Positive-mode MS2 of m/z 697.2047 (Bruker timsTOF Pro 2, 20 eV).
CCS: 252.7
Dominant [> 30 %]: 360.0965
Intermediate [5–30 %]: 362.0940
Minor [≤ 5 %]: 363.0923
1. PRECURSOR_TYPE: [2M+Na]+
2. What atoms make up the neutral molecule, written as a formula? C13H18F3N3O2S
